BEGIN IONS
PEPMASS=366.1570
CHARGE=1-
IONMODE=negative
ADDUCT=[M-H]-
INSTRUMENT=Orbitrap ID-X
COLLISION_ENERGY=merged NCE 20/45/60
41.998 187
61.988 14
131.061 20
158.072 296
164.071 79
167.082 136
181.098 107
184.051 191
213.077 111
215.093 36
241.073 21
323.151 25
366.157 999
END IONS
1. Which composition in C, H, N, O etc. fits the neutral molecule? C19H21N5O3
2. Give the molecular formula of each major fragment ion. 215.093 C11H11N4O-; 213.077 C11H9N4O-; 184.051 C10H6N3O-; 181.098 C9H13N2O2-; 167.082 C8H11N2O2-; 164.071 C9H10NO2-; 158.072 C9H8N3-; 41.998 CNO-
3. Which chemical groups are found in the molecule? amide, imide, urea, benzene ring, pyrazole
4. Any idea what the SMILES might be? O=C(CN1C(=O)NC2(CCCCC2)C1=O)Nc1cccc(-c2cn[nH]c2)c1
